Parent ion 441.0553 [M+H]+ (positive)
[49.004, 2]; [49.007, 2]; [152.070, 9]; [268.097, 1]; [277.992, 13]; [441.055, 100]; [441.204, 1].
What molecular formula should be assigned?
C20H17BrN4O3
Q: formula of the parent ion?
C20H18BrN4O3+
Major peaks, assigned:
152.070 C8H10NO2+
Q: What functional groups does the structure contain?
phenol; methoxy; aniline nitrogen; benzene ring; imidazole; aryl bromide
Can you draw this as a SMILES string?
COc1ccc(Nc2c(-c3ccccc3O)nc3cnc(Br)cn23)cc1OC
Which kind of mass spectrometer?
Orbitrap ID-X
Which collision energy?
NCE 20
